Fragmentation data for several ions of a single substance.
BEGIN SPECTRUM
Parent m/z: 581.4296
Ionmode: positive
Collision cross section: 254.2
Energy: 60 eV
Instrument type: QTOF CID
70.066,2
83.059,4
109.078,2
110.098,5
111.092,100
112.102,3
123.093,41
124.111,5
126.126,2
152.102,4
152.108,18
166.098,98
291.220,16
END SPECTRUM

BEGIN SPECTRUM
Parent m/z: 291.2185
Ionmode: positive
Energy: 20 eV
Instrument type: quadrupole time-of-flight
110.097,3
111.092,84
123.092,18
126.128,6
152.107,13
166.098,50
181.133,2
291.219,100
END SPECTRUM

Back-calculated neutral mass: 290.2112 from 581.4296 as [2M+H]+, 290.2112 from 291.2185 as [M+H]+.
{"formula": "C16H26N4O", "fragments": "from the [M+H]+ precursor, 166.098 C8H12N3O+; 152.107 C9H14NO+; 126.128 C8H16N+; 123.092 C7H11N2+; 111.092 C6H11N2+", "smiles": "CCc1nn(C)cc1CNC(=O)N1CCCC(C2CC2)C1"}
